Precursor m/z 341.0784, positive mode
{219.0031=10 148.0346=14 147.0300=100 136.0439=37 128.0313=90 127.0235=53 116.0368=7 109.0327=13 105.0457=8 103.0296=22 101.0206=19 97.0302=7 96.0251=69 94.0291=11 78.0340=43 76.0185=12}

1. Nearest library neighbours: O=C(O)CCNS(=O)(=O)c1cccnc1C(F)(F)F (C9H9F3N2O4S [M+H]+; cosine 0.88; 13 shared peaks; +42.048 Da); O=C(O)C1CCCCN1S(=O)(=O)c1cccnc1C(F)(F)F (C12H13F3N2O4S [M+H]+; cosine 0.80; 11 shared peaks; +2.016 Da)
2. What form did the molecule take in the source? [M+H]+
3. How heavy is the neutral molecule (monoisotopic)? 340.0705
4. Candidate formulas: C12H15F3N2O4S (+1.9 ppm), C13H9ClN10 (+3.3 ppm), C9H13F5N2O6 (+5.1 ppm), C9H19F3N2O4S2 (-8.0 ppm), C10H9FN8O5 (+9.2 ppm); 114 CHNOPSFCl formulas within 10 ppm
5. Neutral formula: C12H15F3N2O4S
6. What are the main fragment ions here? 219.0031 C7H5F2N2O2S+, 136.0439 C4H10NO2S+, 94.0291 C5H4NO+, 78.0340 C5H4N+, 76.0185 C5H2N+
7. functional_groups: carboxylic acid, sulfonamide, pyridine, trifluoromethyl
8. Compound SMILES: C(C)C(C)N(CC(=O)O)S(=O)(=O)c1cccnc1C(F)(F)F
9. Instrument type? Bruker timsTOF Pro 2
10. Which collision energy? 60 eV
11. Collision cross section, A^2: 163.2
